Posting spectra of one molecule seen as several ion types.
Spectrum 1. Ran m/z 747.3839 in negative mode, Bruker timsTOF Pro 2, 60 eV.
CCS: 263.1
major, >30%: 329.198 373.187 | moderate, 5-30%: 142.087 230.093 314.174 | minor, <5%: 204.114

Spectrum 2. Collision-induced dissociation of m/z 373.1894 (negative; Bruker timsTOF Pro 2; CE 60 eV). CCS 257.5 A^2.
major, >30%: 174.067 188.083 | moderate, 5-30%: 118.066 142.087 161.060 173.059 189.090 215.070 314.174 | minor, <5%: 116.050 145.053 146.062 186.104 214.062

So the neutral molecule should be 374.1956 from 747.3839 as [2M-H]-; 374.1967 from 373.1894 as [M-H]-.
formula: C19H26N4O4
fragments: from the [2M-H]- precursor, 329.198 C18H25N4O2-, 230.093 C12H12N3O2-, 142.087 C7H12NO2-
smiles: C(=O)(O)C1CCCN(C(=O)CCc2c(C)nc3c(c2C)c(=O)[nH]n3C)C1C
